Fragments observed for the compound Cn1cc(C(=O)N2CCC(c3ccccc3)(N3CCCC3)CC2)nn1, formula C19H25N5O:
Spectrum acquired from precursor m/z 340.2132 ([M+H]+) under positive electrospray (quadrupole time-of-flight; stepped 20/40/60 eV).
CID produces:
72.082 (72, C4H10N+), 110.036 (95, C4H4N3O+), 127.057 (16), 128.063 (73, C10H8+), 139.062 (100, C5H7N4O+), 143.086 (92, C11H11+), 158.097 (19, C11H12N+), 269.140 (64, C15H17N4O+)
